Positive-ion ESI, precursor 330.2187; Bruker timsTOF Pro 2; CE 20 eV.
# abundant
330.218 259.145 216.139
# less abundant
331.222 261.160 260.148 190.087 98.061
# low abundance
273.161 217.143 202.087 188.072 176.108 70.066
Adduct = [M+H]+
Formula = C19H27N3O2
Precursor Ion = C19H28N3O2+
Fragments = 261.160 C15H21N2O2+, 259.145 C15H19N2O2+, 216.139 C14H18NO+, 190.087 C11H12NO2+, 98.061 C5H8NO+
Groups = methoxy, tertiary amine, urea, benzene ring, pyrrolidine
Smiles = C=CCN(C)C(=O)NC1CCN(C2CC2)C1c1cccc(OC)c1
